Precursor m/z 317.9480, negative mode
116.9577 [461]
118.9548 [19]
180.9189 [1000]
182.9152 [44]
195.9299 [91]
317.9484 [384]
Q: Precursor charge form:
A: [M-H]-
Q: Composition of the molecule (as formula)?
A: C8H8ClF2NO4S2
Q: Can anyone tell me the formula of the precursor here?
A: C8H7ClF2NO4S2-
Q: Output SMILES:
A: O=C(O)C(CC(F)F)NS(=O)(=O)c1ccc(Cl)s1
Q: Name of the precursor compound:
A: 2-(5-chlorothiophene-2-sulfonamido)-4,4-difluorobutanoic acid
Q: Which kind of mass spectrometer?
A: Bruker timsTOF Pro 2
Q: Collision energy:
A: 20 eV
Q: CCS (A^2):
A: 156.4
